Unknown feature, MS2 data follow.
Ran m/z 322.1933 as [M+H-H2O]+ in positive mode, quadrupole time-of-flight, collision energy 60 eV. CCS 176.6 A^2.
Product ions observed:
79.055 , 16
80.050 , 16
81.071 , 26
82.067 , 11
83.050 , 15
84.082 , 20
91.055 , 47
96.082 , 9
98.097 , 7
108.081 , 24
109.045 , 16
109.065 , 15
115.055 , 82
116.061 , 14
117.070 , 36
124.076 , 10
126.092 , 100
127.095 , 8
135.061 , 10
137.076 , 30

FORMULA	C20H25N3O2
SMILES	COC(C(=O)NC1CCN(Cc2cccnc2)CC1)c1ccccc1
